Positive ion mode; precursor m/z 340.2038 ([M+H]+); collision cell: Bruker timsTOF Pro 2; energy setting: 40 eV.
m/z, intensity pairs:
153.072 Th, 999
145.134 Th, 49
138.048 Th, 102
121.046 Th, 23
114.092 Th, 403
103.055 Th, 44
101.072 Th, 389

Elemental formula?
C17H26FN3O3
What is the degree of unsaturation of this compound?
6
SMILES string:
COc1ccc(C(C)NC(=O)N(C)CCN2CCOCC2)cc1F
